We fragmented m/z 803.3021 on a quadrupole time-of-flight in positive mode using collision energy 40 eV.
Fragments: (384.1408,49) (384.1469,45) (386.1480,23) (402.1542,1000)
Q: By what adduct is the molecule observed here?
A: [2M+H]+
Q: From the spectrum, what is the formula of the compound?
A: C20H18F3N5O
Q: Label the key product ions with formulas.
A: 402.1542 C20H19F3N5O+
